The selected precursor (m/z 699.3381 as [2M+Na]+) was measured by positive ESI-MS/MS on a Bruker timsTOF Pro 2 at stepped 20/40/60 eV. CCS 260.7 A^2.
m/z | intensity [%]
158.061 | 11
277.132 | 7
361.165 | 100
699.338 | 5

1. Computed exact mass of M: 338.1743
2. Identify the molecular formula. C19H22N4O2
3. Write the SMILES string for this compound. Cc1nc(C2(NC(=O)c3cn(C)c4ccccc34)CCCCC2)no1
